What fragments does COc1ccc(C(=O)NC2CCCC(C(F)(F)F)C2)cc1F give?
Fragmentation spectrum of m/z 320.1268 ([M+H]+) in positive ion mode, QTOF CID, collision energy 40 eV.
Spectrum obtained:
# STRONG (> 30 %)
112.0321 [C6H5FO+] 127.0558 [C7H8FO+] 153.0351 [C8H6FO2+]
# MEDIUM (5–30 %)
77.0386 [C6H5+] 79.0543 [C6H7+] 109.0451 [C7H6F+] 111.0606 [C7H8F+] 125.0400 [C7H6FO+] 131.0670 [C7H9F2+] 152.0509 [C8H7FNO+] 170.0613 [C8H9FNO2+]
# WEAK (≤ 5 %)
91.0542 [C7H7+] 95.0296 [C6H4F+] 107.0495 [C7H7O+]
